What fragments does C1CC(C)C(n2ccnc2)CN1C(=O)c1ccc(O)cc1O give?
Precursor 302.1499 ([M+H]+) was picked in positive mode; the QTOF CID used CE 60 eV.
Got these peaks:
Peak mass Int.
1 68.997 36
2 69.044 83
3 69.057 24
4 69.070 135
5 70.065 63
6 81.033 366
7 98.097 1000
8 109.029 99
9 137.024 942
